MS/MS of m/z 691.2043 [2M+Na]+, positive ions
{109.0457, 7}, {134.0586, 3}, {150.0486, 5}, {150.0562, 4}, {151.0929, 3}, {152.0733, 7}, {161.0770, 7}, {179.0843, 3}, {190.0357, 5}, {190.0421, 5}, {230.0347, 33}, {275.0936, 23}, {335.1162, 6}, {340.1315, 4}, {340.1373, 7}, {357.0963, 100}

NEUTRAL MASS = 334.1077
FORMULA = C15H15FN4O4
PRECURSOR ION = C30H30F2N8NaO8+
SMILES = O=C(O)CC1COCCN1C(=O)c1cnn(-c2ccc(F)cc2)n1
NAME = 2-{4-[2-(4-fluorophenyl)-2H-1,2,3-triazole-4-carbonyl]morpholin-3-yl}acetic acid
INSTRUMENT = Bruker timsTOF Pro 2
COLLISION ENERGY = 60 eV
CCS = 247.4
